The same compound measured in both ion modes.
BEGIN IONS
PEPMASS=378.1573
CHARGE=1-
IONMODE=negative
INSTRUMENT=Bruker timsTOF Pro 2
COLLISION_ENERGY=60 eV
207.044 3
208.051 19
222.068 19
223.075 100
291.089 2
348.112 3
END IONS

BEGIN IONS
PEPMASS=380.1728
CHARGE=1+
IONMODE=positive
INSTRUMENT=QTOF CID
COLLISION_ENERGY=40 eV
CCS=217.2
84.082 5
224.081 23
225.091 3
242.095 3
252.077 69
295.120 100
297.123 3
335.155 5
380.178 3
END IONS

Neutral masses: 379.1646 from 378.1573 as [M-H]-, 379.1655 from 380.1728 as [M+H]+.
FORMULA	C20H21N5O3
FRAGMENTS	from the [M+H]+ precursor, 295.120 C16H15N4O2+; 252.077 C14H10N3O2+; 224.081 C13H10N3O+; 84.082 C5H10N+
SMILES	CCC1C(=O)NCCN1C(=O)c1cccc(-c2cnc3[nH]c(=O)n(C)c3c2)c1
